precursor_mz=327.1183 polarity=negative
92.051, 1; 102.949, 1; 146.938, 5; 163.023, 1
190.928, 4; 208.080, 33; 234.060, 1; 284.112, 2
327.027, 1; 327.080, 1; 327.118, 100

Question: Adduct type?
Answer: [M-H]-
Question: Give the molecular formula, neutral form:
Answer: C18H20N2O2S
Question: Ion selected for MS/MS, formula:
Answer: C18H19N2O2S-
Question: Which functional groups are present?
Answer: amide, benzene ring, thiophene
Question: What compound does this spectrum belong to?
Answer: N2,N2-DIMETHYL-N5-PHENYL-4,5,6,7-TETRAHYDRO-1-BENZOTHIOPHENE-2,5-DICARBOXAMIDE
Question: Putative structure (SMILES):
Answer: CN(C)C(=O)c1cc2c(s1)CCC(C(=O)Nc1ccccc1)C2
Question: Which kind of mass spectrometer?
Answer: Orbitrap ID-X
Question: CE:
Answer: 20% (normalized)
